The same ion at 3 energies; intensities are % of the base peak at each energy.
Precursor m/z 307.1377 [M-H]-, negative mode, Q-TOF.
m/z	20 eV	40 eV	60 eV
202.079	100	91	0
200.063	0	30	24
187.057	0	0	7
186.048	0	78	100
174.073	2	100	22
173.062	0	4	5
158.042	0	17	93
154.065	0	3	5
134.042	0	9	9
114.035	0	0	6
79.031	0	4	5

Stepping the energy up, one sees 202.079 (C11H9FN3-) lose its lead to 186.048 (C10H5FN3-).
{"fragments": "202.079 C11H9FN3-, 200.063 C11H7FN3-, 186.048 C10H5FN3-, 174.073 C11H9FN-", "formula": "C15H18F2N4O", "smiles": "Cc1cnn(Cc2cc(F)ccc2F)c1NC(=O)NC(C)C", "name": "1-{1-[(2,5-difluorophenyl)methyl]-4-methyl-1H-pyrazol-5-yl}-3-(propan-2-yl)urea"}
